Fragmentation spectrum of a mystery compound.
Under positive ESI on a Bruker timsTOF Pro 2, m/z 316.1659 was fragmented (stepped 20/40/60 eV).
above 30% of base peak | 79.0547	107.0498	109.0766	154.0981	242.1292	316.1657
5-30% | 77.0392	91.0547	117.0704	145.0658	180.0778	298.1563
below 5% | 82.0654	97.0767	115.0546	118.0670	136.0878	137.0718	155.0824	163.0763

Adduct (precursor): [M+H]+
neutral_monoisotopic_mass: 315.1583
Label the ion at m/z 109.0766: C6H9N2+
What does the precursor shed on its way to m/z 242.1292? C3H6O2
Signature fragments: 91.0547 = benzyl/tropylium; 77.0392 = phenyl
Give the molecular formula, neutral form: C17H21N3O3
Canonical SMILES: Cc1cc(C)n(CC(=O)NC(c2ccccc2)C(C)C(=O)O)n1
